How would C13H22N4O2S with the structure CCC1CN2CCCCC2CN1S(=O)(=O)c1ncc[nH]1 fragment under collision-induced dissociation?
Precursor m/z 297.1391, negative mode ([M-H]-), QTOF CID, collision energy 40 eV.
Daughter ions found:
peaks <- data.frame(m_z = c(66.0221, 82.0172, 129.9844, 130.9933, 297.1391),
  intensity = c(20, 74, 100, 3, 43),
  ion = c("C3H2N2-", NA, "C3H2N2O2S-", "C3H3N2O2S-", "C13H21N4O2S-"))
Collision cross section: 167.3
